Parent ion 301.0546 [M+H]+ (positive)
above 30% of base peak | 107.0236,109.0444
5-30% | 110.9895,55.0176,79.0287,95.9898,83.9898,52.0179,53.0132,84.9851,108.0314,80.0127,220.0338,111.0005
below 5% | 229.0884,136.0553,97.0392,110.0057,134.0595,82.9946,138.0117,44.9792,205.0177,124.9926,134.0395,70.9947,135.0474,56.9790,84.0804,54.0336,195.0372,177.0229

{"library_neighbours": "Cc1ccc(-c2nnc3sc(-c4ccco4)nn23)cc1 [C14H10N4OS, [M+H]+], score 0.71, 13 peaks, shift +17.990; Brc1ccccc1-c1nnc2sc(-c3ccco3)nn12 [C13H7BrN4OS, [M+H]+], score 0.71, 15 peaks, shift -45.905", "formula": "C14H9FN4OS", "fragments": "109.0444 C7H6F+", "rdbe": "12", "smiles": "c1cc(F)ccc1Cc1nnc2sc(-c3ccco3)nn12", "name": "3-[(4-fluorophenyl)methyl]-6-(furan-2-yl)-[1,2,4]triazolo[3,4-b][1,3,4]thiadiazole", "instrument": "Orbitrap ID-X", "collision_energy": "NCE 60"}
